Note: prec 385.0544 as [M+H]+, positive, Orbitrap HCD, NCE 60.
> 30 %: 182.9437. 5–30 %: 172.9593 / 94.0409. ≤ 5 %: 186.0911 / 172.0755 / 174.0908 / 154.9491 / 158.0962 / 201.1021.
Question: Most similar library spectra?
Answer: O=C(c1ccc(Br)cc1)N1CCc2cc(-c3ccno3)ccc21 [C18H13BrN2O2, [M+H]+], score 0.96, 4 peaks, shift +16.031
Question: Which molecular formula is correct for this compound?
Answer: C19H17BrN2O2
Question: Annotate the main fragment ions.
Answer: 186.0911 C12H12NO+; 182.9437 C7H4BrO+; 94.0409 C6H6O+
Question: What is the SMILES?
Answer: c12ccccc1N(C)C(=O)C21CCN(C(=O)c2cccc(Br)c2)C1
